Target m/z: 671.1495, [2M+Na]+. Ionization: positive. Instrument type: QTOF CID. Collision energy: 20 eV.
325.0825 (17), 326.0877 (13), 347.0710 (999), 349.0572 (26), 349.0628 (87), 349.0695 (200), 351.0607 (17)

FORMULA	C14H17ClN4OS
RDBE	8
